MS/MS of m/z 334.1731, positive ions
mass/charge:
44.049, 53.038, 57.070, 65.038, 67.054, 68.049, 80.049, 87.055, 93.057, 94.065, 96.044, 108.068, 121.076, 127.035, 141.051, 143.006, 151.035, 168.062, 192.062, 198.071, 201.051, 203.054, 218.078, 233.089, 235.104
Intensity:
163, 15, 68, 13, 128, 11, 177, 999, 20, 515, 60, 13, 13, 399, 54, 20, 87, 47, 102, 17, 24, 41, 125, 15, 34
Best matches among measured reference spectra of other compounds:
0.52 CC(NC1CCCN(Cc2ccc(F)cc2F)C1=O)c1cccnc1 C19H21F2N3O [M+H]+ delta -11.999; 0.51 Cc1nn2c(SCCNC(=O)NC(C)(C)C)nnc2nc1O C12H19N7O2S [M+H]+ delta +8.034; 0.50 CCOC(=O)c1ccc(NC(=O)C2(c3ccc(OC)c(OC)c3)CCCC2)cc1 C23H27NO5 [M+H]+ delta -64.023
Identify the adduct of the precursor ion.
[M+H]+
Which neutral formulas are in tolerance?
C18H21F2N3O (+1.7 ppm), C16H26F2NO2P (-3.3 ppm), C8H22F3N9S (-3.8 ppm); 15 CHNOPSFCl formulas within 5 ppm
Which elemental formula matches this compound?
C18H21F2N3O
Can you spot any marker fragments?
57.070 = butyl cation
Output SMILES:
CC(C)(C)NC(=O)N1CCn2cccc2C1c1ccc(F)c(F)c1
Which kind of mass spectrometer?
Orbitrap ID-X
CE:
NCE 60
